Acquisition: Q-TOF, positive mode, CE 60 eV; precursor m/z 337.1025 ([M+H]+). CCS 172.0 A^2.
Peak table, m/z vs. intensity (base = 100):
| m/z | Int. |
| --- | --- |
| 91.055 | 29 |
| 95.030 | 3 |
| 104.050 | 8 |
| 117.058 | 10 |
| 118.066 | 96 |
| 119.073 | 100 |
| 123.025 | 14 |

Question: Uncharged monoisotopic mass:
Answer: 336.0944
Question: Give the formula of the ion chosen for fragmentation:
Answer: C16H18FN2O3S+
Question: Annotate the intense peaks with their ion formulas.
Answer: 123.025 C7H4FO+; 119.073 C8H9N+; 118.066 C8H8N+
Question: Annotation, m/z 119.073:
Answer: C8H9N+
Question: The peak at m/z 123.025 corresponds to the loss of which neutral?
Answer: C9H14N2O2S
Question: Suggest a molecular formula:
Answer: C16H17FN2O3S
Question: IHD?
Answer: 9
Question: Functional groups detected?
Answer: amide; aniline nitrogen; sulfonamide; benzene ring; aryl fluoride
Question: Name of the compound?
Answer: 2-fluoro-N-[1-(2-methanesulfonamidophenyl)ethyl]benzamide
Question: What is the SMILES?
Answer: CC(NC(=O)c1ccccc1F)c1ccccc1NS(C)(=O)=O
